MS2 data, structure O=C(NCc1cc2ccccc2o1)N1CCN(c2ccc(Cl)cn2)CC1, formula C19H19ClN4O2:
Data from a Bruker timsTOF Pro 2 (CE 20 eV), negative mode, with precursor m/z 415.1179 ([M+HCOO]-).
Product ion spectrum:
less abundant [5-30%]:
172.040 [C10H6NO2-]
abundant [above 30% of base peak]:
369.112 [C19H18ClN4O2-], 196.065 [C9H11ClN3-]
